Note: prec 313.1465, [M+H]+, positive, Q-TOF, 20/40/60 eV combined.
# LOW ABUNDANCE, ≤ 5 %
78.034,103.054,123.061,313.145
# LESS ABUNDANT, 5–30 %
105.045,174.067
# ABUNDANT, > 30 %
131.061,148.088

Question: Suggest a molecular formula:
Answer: C17H17FN4O
Question: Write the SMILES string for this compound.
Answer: O=C(NCCc1ccccc1F)NCc1cn2ccccc2n1
